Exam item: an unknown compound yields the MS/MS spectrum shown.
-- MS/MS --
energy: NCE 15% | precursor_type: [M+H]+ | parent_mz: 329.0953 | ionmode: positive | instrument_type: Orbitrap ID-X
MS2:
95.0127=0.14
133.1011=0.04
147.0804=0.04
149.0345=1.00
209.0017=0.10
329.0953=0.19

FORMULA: C17H16N2O3S
SMILES: Cc1cc(C)c(C(=O)CSc2nnc(-c3ccco3)o2)c(C)c1
